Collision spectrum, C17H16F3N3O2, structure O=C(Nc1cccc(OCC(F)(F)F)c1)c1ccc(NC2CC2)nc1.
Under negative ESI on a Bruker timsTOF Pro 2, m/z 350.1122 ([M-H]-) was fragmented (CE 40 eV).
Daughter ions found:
Tall (>30%) at m/z 266.0945 [C15H12N3O2-] 134.0251 [C7H4NO2-].
Medium (5-30%) at m/z 350.1118 [C17H15F3N3O2-] 322.0815 [C15H11F3N3O2-] 238.0626 [C13H8N3O2-] 212.0593 [C12H8N2O2-] 176.0158 [C9H3FNO2-] 148.0203 [C8H3FNO-].
Collision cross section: 188.6
